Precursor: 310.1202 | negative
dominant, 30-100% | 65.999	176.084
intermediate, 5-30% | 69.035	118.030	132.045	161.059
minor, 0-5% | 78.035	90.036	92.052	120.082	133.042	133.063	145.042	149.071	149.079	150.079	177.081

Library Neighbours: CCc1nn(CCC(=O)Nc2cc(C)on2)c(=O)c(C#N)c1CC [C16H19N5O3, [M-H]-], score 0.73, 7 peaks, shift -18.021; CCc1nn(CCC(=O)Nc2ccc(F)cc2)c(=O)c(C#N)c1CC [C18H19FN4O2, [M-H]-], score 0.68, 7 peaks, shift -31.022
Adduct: [M-H]-
Neutral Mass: 311.1270
Formula: C17H17N3O3
Fragments: 176.084 C9H10N3O-, 132.045 C8H6NO-
Smiles: CCc1nn(Cc2cccc(C(=O)O)c2)c(=O)c(C#N)c1CC
Instrument: Bruker timsTOF Pro 2
Collision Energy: 60 eV
Ccs: 180.8
